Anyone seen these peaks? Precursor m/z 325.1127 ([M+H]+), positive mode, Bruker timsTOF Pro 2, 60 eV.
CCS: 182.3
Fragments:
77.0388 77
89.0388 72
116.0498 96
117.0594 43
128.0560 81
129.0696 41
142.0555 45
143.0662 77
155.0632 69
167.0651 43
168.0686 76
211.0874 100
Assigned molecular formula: C17H16N4OS
Molecular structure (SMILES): O=C(NCc1nccs1)c1cc(C2CC2)nn1-c1ccccc1
